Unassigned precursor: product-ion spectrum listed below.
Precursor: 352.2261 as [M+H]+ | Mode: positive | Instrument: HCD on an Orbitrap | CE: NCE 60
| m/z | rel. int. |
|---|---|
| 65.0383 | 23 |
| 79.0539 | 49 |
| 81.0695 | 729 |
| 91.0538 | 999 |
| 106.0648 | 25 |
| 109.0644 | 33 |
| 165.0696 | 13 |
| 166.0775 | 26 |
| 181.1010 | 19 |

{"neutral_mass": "351.2198", "precursor_ion": "C23H30NO2+", "fragments": "109.0644 C7H9O+; 91.0538 C7H7+; 81.0695 C6H9+; 79.0539 C6H7+", "formula": "C23H29NO2", "name": "ethyl 4-(dibenzylamino)cyclohexanecarboxylate", "smiles": "C1(N(Cc2ccccc2)Cc2ccccc2)CCC(C(=O)OCC)CC1"}
